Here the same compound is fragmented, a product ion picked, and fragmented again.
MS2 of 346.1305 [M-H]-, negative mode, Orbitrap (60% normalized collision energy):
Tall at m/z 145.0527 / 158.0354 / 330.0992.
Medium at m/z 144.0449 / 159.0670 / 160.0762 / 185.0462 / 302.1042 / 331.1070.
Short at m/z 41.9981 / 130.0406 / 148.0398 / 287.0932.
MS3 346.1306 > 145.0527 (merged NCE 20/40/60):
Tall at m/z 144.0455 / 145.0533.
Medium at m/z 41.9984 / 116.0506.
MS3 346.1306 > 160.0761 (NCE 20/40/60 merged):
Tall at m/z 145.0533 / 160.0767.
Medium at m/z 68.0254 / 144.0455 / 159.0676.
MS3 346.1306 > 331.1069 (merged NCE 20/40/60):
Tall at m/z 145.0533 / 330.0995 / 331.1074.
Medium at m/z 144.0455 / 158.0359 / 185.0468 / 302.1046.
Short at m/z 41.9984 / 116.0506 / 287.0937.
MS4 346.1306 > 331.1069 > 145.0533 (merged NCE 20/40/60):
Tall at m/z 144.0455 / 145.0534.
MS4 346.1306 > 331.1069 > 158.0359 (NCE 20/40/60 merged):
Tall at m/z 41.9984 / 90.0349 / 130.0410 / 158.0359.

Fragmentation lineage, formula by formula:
C19H16N5O2- -(C9H6N4O)-> C10H10NO-
C19H16N5O2- -(CH3)-> C18H13N5O2- -(C9H6N4O)-> C9H7NO-
1. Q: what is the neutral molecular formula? C19H17N5O2
2. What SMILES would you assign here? CC1(C)C(=O)Nc2ccc(C(=O)Nc3ccc(-n4cnnc4)cc3)cc21
